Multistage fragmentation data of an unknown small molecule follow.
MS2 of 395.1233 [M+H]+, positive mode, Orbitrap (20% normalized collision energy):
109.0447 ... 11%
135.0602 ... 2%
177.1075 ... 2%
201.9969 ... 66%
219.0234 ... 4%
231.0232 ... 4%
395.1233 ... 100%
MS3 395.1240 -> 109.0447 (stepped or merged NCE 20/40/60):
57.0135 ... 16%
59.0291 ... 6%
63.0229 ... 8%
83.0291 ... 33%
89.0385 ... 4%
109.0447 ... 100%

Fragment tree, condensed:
C19H21F2N2O3S+ -(C12H15FN2O3S)-> C7H6F+
Give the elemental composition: C19H20F2N2O3S
Annotated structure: NS(=O)(=O)c1cc(C(=O)N2CCCCC2Cc2ccc(F)cc2)ccc1F
